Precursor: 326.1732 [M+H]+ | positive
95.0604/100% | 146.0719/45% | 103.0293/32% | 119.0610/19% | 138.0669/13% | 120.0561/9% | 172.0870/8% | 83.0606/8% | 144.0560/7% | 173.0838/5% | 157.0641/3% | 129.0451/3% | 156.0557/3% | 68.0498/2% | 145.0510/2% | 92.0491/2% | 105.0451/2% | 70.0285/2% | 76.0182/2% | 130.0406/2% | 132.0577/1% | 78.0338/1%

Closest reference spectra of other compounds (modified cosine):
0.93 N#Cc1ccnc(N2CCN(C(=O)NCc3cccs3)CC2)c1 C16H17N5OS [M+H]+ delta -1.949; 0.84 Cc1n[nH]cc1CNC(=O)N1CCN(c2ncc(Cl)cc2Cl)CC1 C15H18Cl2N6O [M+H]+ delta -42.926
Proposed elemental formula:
C16H19N7O
What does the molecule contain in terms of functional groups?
nitrile, urea, pyridine, piperazine, pyrazole
In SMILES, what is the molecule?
Cn1nccc1CNC(=O)N1CCN(c2ccc(C#N)cn2)CC1
MS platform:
Bruker timsTOF Pro 2
CE:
60 eV
Collision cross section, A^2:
165.2
